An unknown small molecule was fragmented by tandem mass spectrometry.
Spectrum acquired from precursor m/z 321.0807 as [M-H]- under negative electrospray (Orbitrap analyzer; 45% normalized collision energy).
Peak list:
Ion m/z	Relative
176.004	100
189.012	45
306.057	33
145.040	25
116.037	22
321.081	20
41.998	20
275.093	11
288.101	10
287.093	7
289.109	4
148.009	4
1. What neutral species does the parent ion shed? CH3 (a methyl radical) to 306.057
2. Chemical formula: C17H14N4OS
3. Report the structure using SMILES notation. Cn1c(CSc2nc(=O)c3ccccc3[nH]2)nc2ccccc21
